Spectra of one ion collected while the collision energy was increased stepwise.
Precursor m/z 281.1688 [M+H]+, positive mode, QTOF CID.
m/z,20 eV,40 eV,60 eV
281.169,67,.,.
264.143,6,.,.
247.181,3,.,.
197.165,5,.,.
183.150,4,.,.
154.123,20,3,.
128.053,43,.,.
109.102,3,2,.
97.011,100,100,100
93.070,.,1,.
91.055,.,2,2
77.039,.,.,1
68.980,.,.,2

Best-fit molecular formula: C15H24N2OS
Write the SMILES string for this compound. CN(Cc1cccs1)C(=O)C1CCCCCCC1N
